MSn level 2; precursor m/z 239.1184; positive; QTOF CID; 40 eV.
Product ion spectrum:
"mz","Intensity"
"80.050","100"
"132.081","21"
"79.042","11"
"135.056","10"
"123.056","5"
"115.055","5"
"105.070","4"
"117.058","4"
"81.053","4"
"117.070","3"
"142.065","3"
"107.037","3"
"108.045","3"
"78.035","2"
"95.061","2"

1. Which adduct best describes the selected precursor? [M+H]+
2. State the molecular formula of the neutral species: C15H14N2O
3. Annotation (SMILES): O=C(c1ccncc1)N1CCc2ccccc2C1
